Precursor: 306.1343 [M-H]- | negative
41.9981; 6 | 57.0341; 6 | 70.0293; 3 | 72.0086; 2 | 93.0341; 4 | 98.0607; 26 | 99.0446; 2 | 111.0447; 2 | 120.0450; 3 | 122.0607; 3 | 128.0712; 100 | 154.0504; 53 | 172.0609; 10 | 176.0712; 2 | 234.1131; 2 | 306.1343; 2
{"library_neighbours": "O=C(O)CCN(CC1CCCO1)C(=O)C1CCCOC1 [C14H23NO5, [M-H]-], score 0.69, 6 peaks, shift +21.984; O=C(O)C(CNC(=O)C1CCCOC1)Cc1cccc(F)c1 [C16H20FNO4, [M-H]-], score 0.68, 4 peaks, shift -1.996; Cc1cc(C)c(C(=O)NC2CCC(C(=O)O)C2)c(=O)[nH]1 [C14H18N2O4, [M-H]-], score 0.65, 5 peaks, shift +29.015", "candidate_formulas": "C16H21NO5 (-1.3 ppm), C12H17F4N5 (-1.4 ppm), C11H21F4NO4 (+2.9 ppm), C17H22FNOS (+3.1 ppm), C17H25NS2 (-4.1 ppm); 11 CHNOPSFCl formulas within 5 ppm", "formula": "C16H21NO5", "fragments": "154.0504 C7H8NO3-, 128.0712 C6H10NO2-, 98.0607 C5H8NO-", "diagnostic_ions": "41.9981 = cyanate", "groups": "carboxylic acid, amide, benzene ring", "smiles": "CCOc1ccccc1CNC(=O)C1CC(C)C(C(=O)O)O1", "instrument": "Orbitrap ID-X", "collision_energy": "NCE 45%"}
